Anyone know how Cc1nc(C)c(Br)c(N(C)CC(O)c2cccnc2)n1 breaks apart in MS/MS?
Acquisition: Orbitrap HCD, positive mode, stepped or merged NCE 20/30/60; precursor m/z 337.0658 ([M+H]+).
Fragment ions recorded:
80.049 14 C5H6N+
94.065 23 C6H8N+
104.049 22 C7H6N+
108.068 19 C6H8N2+
119.060 16 C7H7N2+
122.060 41 C7H8NO+
134.071 23 C7H8N3+
135.091 100 C8H11N2+
157.076 14
158.084 14
198.103 22
213.998 18 C7H9BrN3+
216.013 17 C7H11BrN3+
278.029 74
319.055 61 C14H16BrN4+
337.066 53 C14H18BrN4O+
